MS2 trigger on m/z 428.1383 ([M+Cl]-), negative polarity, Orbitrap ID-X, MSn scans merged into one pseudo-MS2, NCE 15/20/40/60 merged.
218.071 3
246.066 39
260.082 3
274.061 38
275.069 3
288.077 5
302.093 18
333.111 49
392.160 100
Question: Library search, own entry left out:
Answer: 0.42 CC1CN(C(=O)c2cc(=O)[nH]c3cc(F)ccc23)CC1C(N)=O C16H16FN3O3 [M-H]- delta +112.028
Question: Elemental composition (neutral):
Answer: C22H23N3O4
Question: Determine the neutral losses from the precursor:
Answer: ClH (hydrogen chloride) to 392.160
Question: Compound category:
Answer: Benzodiazines
Question: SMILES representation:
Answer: O(CCOC)c1cc2c(Nc3cccc(C#C)c3)ncnc2cc1OCCOC
Question: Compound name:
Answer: Erlotinib
